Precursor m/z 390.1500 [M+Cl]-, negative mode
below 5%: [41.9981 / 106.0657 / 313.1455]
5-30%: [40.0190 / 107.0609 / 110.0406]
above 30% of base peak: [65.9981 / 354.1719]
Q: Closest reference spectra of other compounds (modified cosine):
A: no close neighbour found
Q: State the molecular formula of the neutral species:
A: C19H22FN5O
Q: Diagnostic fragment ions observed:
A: 41.9981 = cyanate
Q: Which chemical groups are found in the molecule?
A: lactam; aniline nitrogen; nitrile; guanidine; benzene ring; piperazine; aryl fluoride
Q: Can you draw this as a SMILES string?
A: N#CC1C(=O)NC(N2CCN(c3ccccc3F)CC2)=NC12CCCC2
Q: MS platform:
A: Orbitrap ID-X, MSn scans merged into one pseudo-MS2
Q: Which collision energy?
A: NCE 15/20/40/60 merged
